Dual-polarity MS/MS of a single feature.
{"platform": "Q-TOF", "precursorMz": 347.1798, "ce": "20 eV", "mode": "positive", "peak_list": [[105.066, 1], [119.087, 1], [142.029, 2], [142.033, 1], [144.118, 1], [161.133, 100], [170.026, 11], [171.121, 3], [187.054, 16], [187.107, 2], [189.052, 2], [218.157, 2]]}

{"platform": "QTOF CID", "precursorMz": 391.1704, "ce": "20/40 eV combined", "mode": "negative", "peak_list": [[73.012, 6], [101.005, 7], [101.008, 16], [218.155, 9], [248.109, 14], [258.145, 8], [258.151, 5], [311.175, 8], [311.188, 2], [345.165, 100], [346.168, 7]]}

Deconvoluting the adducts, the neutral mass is 346.1725 from 347.1798 as [M+H]+, 346.1722 from 391.1704 as [M+HCOO]-.
{"formula": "C19H26N2O2S", "fragments": "from the [M+HCOO]- precursor, 345.165 C19H25N2O2S-, 218.155 C14H20NO-, 101.008 C4H5OS-, 73.012 C3H5S-", "smiles": "n1oc(CSCC(=O)NC(C)c2ccc(CC(C)C)cc2)cc1C"}
